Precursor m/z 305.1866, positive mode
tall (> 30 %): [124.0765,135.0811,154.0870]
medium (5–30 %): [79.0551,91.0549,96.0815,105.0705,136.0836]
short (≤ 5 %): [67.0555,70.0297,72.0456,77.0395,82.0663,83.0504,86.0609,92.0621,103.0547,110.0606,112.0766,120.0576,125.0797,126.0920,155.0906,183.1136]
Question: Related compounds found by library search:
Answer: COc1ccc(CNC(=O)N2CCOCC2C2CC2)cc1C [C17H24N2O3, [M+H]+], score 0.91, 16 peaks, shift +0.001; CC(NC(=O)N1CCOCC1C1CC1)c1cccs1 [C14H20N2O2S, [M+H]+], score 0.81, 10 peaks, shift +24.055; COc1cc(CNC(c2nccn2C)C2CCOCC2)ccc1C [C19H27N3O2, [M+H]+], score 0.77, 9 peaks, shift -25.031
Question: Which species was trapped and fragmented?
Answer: [M+H]+
Question: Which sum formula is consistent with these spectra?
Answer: C17H24N2O3
Question: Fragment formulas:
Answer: 154.0870 C8H12NO2+; 135.0811 C9H11O+; 124.0765 C7H10NO+; 105.0705 C8H9+; 96.0815 C6H10N+; 91.0549 C7H7+; 79.0551 C6H7+; 77.0395 C6H5+
Question: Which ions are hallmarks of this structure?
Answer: 91.0549 = benzyl/tropylium; 77.0395 = phenyl
Question: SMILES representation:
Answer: COc1ccc(CNC(=O)N2CCOCC2C2CC2)c(C)c1
Question: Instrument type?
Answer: Bruker timsTOF Pro 2
Question: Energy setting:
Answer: 20/40/60 eV combined
Question: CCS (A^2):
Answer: 173.7
